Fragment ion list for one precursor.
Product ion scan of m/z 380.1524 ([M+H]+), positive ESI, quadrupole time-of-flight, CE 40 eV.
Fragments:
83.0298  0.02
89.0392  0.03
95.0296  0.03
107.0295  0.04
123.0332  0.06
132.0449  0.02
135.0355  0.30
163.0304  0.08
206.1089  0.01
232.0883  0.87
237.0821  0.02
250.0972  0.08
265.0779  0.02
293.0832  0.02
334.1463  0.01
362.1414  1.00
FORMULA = C20H18FN5O2
SMILES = CCCc1nc(C(=O)Nc2cccc3c2C(=O)NC3)nn1-c1ccccc1F
